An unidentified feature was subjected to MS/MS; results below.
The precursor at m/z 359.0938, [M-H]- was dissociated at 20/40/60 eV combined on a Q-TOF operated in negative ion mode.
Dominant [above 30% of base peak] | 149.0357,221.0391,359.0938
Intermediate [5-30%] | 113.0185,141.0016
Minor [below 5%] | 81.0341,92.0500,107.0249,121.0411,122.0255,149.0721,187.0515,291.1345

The [M-H]- assignment implies a neutral mass of 359.0938 + 1.0073 = 360.1011 Da.
Formula: C15H16N6O3S, +1.7 ppm, RDBE 11 (one of 117 candidates at 10 ppm).
The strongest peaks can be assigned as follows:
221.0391 C10H9N2O2S-, loss of C5H6N4O
113.0185 C4H5N2S-, loss of C11H10N4O3
Substructures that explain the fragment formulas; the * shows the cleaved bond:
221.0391 *Cc1csc(NC(=O)c2ccoc2C)n1
113.0185 *Cc1csc(N*)n1
Compound: 2-methyl-N-[4-({[2-(1H-1,2,3-triazol-1-yl)ethyl]carbamoyl}methyl)-1,3-thiazol-2-yl]furan-3-carboxamide. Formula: C15H16N6O3S. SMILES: Cc1occc1C(=O)Nc1nc(CC(=O)NCCn2ccnn2)cs1.
